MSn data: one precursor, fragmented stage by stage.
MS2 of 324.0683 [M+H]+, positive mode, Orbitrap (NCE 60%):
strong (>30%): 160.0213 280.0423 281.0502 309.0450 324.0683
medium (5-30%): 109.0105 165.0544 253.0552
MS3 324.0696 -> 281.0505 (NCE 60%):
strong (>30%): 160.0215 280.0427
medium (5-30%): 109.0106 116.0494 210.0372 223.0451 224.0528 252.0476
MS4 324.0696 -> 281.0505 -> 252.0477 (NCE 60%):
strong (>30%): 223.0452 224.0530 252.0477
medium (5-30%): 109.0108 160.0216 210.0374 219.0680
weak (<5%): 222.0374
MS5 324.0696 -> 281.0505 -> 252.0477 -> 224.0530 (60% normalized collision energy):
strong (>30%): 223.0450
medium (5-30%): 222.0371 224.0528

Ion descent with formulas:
C18H14NO3S+ -(C2H3O)-> C16H11NO2S+ -(CHO)-> C15H10NOS+ -(CO)-> C14H10NS+
Question: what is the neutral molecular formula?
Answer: C18H13NO3S
Question: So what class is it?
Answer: Benzopyrans / 1-benzopyrans
Question: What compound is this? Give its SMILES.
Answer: CCc1cc2c(=O)c(-c3nc4ccccc4s3)coc2cc1O
